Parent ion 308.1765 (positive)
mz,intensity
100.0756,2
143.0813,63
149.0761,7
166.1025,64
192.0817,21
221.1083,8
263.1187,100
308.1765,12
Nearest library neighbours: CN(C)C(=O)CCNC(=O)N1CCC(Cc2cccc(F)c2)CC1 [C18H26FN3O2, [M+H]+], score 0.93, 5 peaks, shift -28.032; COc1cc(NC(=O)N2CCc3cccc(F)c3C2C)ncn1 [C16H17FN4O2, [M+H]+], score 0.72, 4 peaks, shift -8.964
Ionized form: [M+H]+
Anyone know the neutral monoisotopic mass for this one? 307.1696
What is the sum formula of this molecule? C16H22FN3O2
Which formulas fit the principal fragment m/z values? 263.1187 C14H16FN2O2+, 166.1025 C10H13FN+, 143.0813 C6H11N2O2+
Which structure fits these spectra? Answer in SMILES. CN(C)C(=O)CCNC(=O)N1CCCC1c1cccc(F)c1
MS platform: Orbitrap ID-X
Collision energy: NCE 20
